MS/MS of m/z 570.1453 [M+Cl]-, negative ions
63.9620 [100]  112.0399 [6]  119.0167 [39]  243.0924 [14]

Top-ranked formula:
C23H29F4N3O5S
Which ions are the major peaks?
119.0167 C4H7O2S-, 112.0399 C5H6NO2-, 63.9620 O2S-
SMILES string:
CCC(NC(=O)C(CS(=O)(=O)CC1CC1)NC(c1ccc(F)cc1)C(F)(F)F)C(=O)C(=O)NC1CC1
Instrument:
Orbitrap ID-X
Energy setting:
NCE 60
